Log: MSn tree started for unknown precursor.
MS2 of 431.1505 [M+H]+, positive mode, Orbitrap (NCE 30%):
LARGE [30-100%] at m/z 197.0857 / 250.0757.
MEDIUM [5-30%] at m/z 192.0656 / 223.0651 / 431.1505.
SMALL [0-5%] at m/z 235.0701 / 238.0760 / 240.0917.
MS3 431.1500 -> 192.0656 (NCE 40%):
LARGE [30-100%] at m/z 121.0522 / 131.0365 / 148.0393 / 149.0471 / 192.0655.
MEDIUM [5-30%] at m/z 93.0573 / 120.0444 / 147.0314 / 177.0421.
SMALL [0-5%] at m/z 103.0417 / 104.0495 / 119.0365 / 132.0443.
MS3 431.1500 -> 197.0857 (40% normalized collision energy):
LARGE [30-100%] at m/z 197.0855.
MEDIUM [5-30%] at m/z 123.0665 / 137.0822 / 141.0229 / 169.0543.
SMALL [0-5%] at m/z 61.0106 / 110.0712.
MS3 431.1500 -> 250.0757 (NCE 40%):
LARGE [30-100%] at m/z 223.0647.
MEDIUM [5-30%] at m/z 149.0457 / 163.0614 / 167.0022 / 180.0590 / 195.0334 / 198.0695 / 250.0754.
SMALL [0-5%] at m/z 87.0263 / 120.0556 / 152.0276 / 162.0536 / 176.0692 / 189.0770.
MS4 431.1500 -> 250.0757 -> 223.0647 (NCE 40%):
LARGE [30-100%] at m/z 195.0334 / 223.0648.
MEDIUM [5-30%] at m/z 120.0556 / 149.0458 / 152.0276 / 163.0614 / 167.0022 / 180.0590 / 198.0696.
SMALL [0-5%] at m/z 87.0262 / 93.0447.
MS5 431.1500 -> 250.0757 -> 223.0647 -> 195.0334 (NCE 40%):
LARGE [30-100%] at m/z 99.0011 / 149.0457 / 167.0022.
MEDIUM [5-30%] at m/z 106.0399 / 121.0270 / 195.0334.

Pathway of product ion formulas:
C19H23N6O4S+ -(C9H13N5OS)-> C10H10NO3+
C19H23N6O4S+ -(C9H11NO3)-> C10H12N5OS+ -(CHN)-> C9H11N4OS+ -(C2H4)-> C7H7N4OS+
{"formula": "C19H22N6O4S", "smiles": "COc1ccc(NC(=O)Cn2nc3nc(N4CCSCC4)ccn3c2=O)cc1OC", "name": "N-(3,4-DIMETHOXYPHENYL)-2-[3-OXO-7-(THIOMORPHOLIN-4-YL)-2H,3H-[1,2,4]TRIAZOLO[4,3-A]PYRIMIDIN-2-YL]ACETAMIDE"}
